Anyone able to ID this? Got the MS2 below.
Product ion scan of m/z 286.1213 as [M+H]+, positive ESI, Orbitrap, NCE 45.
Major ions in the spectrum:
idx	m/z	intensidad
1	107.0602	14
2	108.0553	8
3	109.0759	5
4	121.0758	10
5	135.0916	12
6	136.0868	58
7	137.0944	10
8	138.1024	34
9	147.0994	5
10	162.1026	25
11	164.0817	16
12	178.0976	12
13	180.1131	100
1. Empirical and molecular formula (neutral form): C12H19N3O3S
2. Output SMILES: CC(C)S(=O)(=O)CC(=O)Nc1c2c(nn1C)CCC2
